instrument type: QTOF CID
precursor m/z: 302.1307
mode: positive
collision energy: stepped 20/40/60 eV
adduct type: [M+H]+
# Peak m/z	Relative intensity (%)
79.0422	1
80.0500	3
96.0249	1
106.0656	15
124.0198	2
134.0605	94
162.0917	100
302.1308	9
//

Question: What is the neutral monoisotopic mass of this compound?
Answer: 301.1227
Question: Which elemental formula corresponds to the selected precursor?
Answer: C16H17FN3O2+
Question: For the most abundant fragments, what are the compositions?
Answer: 162.0917 C10H12NO+, 134.0605 C8H8NO+, 106.0656 C7H8N+
Question: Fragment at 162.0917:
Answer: C10H12NO+
Question: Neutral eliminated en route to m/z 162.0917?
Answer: C6H5FN2O
Question: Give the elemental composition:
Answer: C16H16FN3O2
Question: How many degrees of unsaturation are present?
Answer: 10
Question: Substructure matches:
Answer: amide; pyridine; aryl fluoride
Question: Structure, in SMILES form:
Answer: O=C(NC1CCCOC1c1ccncc1)c1ccncc1F
